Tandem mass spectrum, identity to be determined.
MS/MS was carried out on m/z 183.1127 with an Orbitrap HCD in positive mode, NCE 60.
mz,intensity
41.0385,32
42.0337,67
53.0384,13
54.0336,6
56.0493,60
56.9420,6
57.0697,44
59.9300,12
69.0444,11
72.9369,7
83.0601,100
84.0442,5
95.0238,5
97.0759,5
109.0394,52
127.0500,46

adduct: [M+H]+
formula: C9H14N2O2
groups: carboxylic acid, pyrazole
smiles: CCC(C)n1ncc(C(=O)O)c1C
